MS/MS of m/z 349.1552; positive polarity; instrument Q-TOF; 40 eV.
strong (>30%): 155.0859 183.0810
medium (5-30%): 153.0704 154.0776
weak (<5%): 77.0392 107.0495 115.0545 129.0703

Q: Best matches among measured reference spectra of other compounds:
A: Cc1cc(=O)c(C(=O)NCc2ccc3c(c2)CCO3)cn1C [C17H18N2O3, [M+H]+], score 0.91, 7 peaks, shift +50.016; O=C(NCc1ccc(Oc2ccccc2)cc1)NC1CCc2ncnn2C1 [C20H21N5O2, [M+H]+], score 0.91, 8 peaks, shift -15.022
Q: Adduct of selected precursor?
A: [M+H]+
Q: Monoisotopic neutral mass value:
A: 348.1474
Q: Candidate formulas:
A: C21H20N2O3 (+1.5 ppm), C8H23Cl2FN10 (+3.2 ppm), C12H25N6O2PS (-5.2 ppm); 69 CHNOPSFCl formulas within 10 ppm
Q: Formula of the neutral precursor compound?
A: C21H20N2O3
Q: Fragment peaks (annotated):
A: 183.0810 C13H11O+, 155.0859 C12H11+, 154.0776 C12H10+, 153.0704 C12H9+, 77.0392 C6H5+
Q: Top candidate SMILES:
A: c1(CNC(=O)c2cn(C)c(C)cc2=O)ccc(Oc2ccccc2)cc1
